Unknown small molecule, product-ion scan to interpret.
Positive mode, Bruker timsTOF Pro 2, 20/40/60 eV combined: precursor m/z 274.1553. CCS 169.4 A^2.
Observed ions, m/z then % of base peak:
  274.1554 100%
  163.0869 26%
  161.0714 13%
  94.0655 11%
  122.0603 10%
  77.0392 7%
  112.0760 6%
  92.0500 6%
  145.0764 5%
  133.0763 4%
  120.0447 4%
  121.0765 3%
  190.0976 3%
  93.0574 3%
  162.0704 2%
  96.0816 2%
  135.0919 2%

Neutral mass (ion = [M+H]+): 274.1553 - 1.0073 = 273.1480 Da.
For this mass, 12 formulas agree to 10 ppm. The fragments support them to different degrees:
C15H19N3O2 +1.1 ppm, 89%
C12H20FN3O3 -3.1 ppm, 38%
C13H24NO3P -5.0 ppm, 39%
C8H16FN9O +6.7 ppm, 89%
Parsimony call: C15H19N3O2 (+1.1 ppm, RDBE 8) beats C8H16FN9O, which covers the fragments equally but needs more heteroatom kinds.
Fragment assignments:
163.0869 C9H11N2O+, loss of C6H9NO
161.0714 C9H9N2O+, loss of C6H11NO
145.0764 C9H9N2+, loss of C6H11NO2
133.0763 C8H9N2+, loss of C7H11NO2
122.0603 C7H8NO+, loss of C8H12N2O
112.0760 C6H10NO+, loss of C9H10N2O
94.0655 C6H8N+, loss of C9H12N2O2
92.0500 C6H6N+, loss of C9H14N2O2
77.0392 C6H5+, loss of C9H15N3O2
Structural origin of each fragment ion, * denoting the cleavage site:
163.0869 *C(=O)c1cnc(C)nc1C1CC1
161.0714 *C(=O)c1cnc(C)nc1C1CC1
133.0763 *c1cnc(C)nc1C1CC1
122.0603 *C(=O)N1CC(*)C2(CC2)C1
Verdict: Cc1ncc(C(=O)N2CC(O)C3(CC3)C2)c(C2CC2)n1 (formula C15H19N3O2).
